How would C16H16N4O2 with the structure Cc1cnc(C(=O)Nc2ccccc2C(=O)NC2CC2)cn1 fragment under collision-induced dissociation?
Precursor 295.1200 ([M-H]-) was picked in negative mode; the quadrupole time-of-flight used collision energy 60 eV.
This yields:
93.047 7 C5H5N2-; 117.047 9 C7H5N2-; 145.040 100 C8H5N2O-; 158.046 11; 182.073 17 C11H8N3-; 183.056 7 C11H7N2O-; 209.045 7 C11H5N4O-; 237.076 7
CCS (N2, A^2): 170.4
